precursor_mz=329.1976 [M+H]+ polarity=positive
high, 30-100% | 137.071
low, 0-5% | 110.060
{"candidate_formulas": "C11H24N10S (-0.9 ppm), C18H24N4O2 (+1.2 ppm), C18H32OS2 (+2.6 ppm), C17H29ClN2O2 (-4.4 ppm), C11H29FN6S2 (+7.3 ppm); 31 CHNOPSFCl formulas within 10 ppm", "formula": "C18H24N4O2", "fragments": "137.071 C7H9N2O+, 110.060 C6H8NO+", "smiles": "Cc1ccc(OC2CCN(C(=O)c3c(C)nn(C)c3C)CC2)nc1", "instrument": "Bruker timsTOF Pro 2", "collision_energy": "40 eV", "ccs": "177.4"}
